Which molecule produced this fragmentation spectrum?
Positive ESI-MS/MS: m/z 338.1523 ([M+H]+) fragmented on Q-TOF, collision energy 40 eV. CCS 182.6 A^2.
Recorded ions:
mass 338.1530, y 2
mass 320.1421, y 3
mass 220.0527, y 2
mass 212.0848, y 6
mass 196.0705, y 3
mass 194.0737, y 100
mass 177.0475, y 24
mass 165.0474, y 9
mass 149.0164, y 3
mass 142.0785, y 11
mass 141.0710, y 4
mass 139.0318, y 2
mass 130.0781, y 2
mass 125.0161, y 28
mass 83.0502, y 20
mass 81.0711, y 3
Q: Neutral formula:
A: C18H24ClNO3
Q: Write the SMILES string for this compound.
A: O=C(CC1CCOCC1)N1CCC(O)(Cc2cccc(Cl)c2)C1
Q: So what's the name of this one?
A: 1-{3-[(3-chlorophenyl)methyl]-3-hydroxypyrrolidin-1-yl}-2-(oxan-4-yl)ethan-1-one
